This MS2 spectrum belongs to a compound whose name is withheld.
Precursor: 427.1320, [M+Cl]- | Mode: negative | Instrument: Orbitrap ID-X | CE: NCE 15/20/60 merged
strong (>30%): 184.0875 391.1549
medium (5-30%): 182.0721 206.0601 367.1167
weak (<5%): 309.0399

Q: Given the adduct [M+Cl]-, what is the neutral mass? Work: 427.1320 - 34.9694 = 392.1626 Da.
formula_candidates=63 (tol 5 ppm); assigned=C25H20N4O; error=-2.8 ppm; rdbe=18
The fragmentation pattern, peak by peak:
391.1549 C25H19N4O-, loss of hydrogen chloride (ClH)
206.0601 C14H8NO-, loss of C11H12ClN3
184.0875 C11H10N3-, loss of C14H10ClNO
182.0721 C11H8N3-, loss of C14H12ClNO
These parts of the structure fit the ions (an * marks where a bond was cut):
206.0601 *C(=O)NC1c2ccccc2-c2ccccc21
184.0875 *Nc1cnc(C)nc1-c1ccccc1
182.0721 *Nc1cnc(C)nc1-c1ccccc1
Output: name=TrkA-IN-1; formula=C25H20N4O; smiles=Cc1ncc(NC(=O)NC2c3ccccc3-c3ccccc32)c(-c2ccccc2)n1
